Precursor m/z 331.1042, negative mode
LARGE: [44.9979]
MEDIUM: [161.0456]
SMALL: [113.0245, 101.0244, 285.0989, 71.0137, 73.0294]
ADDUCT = [M+HCOO]-
FORMULA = C13H18O7
PRECURSOR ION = C14H19O9-
FRAGMENTS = 285.0989 C13H17O7-; 161.0456 C6H9O5-; 113.0245 C5H5O3-; 101.0244 C4H5O3-; 44.9979 CHO2-
DIAGNOSTIC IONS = 113.0245 = hexuronic-acid or hexose ring fragment
CLASS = Organic oxygen compounds / Organooxygen compounds
NP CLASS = Shikimates and Phenylpropanoids / Phenylpropanoids (C6-C3)
GROUPS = alcohol, methoxy, glycoside, benzene ring
SMILES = COc1ccc(OC2OC(CO)C(O)C(O)C2O)cc1
NAME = Methylarbutin
INSTRUMENT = Orbitrap ID-X
COLLISION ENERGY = 20% (normalized)
